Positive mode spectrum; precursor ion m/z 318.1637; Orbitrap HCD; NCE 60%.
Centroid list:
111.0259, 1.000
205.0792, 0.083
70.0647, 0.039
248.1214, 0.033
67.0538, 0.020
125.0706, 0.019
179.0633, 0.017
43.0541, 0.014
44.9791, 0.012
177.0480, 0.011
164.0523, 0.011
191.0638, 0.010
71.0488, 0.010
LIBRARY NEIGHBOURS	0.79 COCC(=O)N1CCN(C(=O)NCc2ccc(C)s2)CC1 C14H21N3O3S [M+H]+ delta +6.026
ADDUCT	[M+H]+
FORMULA	C17H23N3OS
RDBE	8
SMILES	CCc1cnc(OC2CCN(Cc3sccc3C)CC2)nc1
